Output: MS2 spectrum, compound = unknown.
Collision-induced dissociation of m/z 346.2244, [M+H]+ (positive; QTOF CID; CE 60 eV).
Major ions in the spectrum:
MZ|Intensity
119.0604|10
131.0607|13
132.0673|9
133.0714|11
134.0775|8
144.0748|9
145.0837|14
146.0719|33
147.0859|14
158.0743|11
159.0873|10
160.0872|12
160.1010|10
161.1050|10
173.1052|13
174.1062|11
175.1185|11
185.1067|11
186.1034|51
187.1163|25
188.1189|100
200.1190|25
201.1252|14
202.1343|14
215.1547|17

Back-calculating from [M+H]+, 346.2244 - 1.0073 yields a neutral mass of 345.2171 Da.
Even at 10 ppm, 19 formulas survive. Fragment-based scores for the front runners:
C15H28FN5O3 -1.4 ppm, 86%
C18H27N5O2 +1.9 ppm, 93%
C16H32N3O3P -2.9 ppm, 70%
C17H32ClN3O2 -3.4 ppm, 58%
C23H27N3 -9.8 ppm, 73%
The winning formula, C18H27N5O2, shows a +1.9 ppm deviation and RDBE 8.
Reading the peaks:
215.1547 C14H19N2+, loss of C4H9N3O2
202.1343 C12H16N3+, loss of C6H12N2O2
200.1190 C12H14N3+, loss of C6H14N2O2
188.1189 C11H14N3+, loss of C7H14N2O2
186.1034 C11H12N3+, loss of C7H16N2O2
185.1067 C12H13N2+, loss of C6H15N3O2
160.0872 C9H10N3+, loss of C9H18N2O2
Q: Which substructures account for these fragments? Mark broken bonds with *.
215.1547 *c1c(N2CCCC2)cccc1N1CCCC1
Everything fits 1-(2-{[2,6-bis(pyrrolidin-1-yl)phenyl]amino}acetyl)-3-methylurea, C18H27N5O2, SMILES O=C(NC)NC(=O)CNc1c(N2CCCC2)cccc1N1CCCC1.
